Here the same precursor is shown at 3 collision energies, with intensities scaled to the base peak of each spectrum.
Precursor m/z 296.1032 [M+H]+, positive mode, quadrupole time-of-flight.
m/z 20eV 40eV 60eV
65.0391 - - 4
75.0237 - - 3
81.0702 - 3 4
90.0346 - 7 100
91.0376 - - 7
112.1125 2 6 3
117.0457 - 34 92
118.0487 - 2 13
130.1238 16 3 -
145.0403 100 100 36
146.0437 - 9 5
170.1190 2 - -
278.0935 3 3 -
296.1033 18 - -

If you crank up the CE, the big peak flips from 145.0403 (C8H5N2O+) to 90.0346 (C6H4N+).
Question: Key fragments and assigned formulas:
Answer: 145.0403 C8H5N2O+, 117.0457 C7H5N2+, 90.0346 C6H4N+
Question: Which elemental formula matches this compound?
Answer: C16H13N3O3
Question: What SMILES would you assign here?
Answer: COC(=O)c1ccc(NC(=O)c2cn3ccccc3n2)cc1
